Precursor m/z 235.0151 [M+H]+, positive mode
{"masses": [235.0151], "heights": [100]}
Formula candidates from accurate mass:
C8H5F3N2OS (+1.5 ppm), C11H7O4P (-1.6 ppm), C6H7F4O3P (+4.0 ppm), C7H4F2N2O5 (-4.3 ppm); 13 CHNOPSFCl formulas within 5 ppm
Give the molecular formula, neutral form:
C8H5F3N2OS
Instrument:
Orbitrap ID-X
Collision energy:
NCE 20%
